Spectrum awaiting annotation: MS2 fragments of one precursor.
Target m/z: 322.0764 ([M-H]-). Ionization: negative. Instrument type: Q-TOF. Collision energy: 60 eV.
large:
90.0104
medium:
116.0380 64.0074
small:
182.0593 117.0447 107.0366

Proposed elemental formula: C16H13N5OS
Detected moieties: amide; aniline nitrogen; nitrile; benzene ring; thiophene; pyrazole
Tentative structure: N#Cc1cnn(-c2ccc(C(=O)NCc3ccsc3)cc2)c1N
